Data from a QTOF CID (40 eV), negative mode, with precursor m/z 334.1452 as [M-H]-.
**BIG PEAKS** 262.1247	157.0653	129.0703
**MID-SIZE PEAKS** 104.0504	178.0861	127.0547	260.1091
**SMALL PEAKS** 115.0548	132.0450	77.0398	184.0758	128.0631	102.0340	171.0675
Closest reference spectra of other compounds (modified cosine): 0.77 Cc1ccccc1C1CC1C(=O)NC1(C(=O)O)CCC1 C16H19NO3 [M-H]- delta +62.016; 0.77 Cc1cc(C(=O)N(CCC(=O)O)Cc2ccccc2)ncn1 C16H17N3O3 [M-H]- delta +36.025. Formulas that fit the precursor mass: C12H23FN5O3P (+0.7 ppm), C21H21NO3 (+1.0 ppm), C16H21F4NO2 (+4.9 ppm), C10H21N7O6 (-8.5 ppm); 44 CHNOPSFCl formulas within 10 ppm. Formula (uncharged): C21H21NO3. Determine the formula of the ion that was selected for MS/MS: C21H20NO3-. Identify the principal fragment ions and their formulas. 262.1247 C18H16NO-; 260.1091 C18H14NO-; 178.0861 C10H12NO2-; 157.0653 C11H9O-; 129.0703 C10H9-; 127.0547 C10H7-; 115.0548 C9H7-; 104.0504 C7H6N-. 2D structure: c1ccc2c(c1)C1C(C2)C1C(=O)N(CCC(=O)O)Cc1ccccc1.
